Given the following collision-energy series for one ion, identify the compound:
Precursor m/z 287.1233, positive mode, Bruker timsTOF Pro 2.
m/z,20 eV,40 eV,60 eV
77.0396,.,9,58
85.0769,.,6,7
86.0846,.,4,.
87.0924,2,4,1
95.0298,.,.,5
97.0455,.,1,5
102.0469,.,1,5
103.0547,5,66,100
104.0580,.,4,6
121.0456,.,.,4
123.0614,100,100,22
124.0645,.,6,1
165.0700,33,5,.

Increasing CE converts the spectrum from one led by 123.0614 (C8H8F+) to one led by 103.0547 (C8H7+).
ADDUCT: [M+H]+
FORMULA: C13H19FN2O2S
SMILES: Fc1ccc(C(C)N2CCN(S(C)(=O)=O)CC2)cc1
